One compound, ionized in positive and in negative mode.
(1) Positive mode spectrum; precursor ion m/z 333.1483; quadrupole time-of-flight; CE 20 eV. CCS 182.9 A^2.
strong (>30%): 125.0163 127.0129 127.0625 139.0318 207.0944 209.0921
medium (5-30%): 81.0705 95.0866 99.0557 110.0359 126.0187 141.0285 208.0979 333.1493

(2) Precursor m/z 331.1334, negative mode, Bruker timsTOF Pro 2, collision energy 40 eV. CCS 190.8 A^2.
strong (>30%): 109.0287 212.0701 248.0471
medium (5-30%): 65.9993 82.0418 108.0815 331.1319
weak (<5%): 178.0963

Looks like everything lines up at 332.1410 from 333.1483 as [M+H]+; 332.1407 from 331.1334 as [M-H]- neutral.
Q: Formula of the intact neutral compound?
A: C17H21ClN4O
Q: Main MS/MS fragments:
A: from the [M-H]- precursor, 248.0471 C11H9ClN4O-, 212.0701 C11H8N4O-, 178.0963 C9H12N3O-, 108.0815 C7H10N-, 82.0418 C3H4N3-
Q: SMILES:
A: Cc1n[nH]nc1C(=O)NC(c1cccc(Cl)c1)C1CCCCC1
